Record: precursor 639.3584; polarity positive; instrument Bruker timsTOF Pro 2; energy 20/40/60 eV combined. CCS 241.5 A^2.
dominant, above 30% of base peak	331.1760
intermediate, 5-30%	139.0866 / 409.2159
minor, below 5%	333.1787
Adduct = [2M+Na]+
Neutral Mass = 308.1848
Formula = C15H24N4O3
Precursor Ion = C30H48N8NaO6+
Groups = amide, piperidine
Smiles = CCC1CC(C(=O)N2CCC(n3cn[nH]c3=O)CC2)CCO1
